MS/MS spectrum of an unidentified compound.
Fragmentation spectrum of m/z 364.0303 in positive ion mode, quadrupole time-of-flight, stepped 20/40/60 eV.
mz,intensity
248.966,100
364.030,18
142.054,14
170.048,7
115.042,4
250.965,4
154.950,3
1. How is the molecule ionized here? [M+H]+
2. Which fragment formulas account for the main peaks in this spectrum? 248.966 C10H6BrN2O+, 170.048 C10H6N2O+, 142.054 C9H6N2+
3. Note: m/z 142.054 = C9H6N2+
4. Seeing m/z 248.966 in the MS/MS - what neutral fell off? C5H9NO2
5. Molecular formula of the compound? C15H14BrN3O3
6. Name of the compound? 1-[1-(3-bromophenyl)-1H-pyrazole-4-carbonyl]pyrrolidine-3-carboxylic acid
7. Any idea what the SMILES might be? O=C(O)C1CCN(C(=O)c2cnn(-c3cccc(Br)c3)c2)C1
